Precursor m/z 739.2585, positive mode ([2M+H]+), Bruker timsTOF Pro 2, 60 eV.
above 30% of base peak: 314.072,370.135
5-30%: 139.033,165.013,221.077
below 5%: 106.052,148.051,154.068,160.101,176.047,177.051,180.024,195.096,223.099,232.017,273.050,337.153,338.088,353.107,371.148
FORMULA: C18H19N5O2S
SMILES: Cc1nn(CC(C)C)c2sc(C(=O)Nc3ccc4[nH]c(=O)[nH]c4c3)cc12
